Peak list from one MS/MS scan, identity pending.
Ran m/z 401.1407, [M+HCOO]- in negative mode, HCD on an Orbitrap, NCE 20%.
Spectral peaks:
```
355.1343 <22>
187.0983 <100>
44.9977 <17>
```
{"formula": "C17H20N6OS", "smiles": "Cc1csc(C(C)NC(=O)N2CCN(c3ccc(C#N)cn3)CC2)n1"}
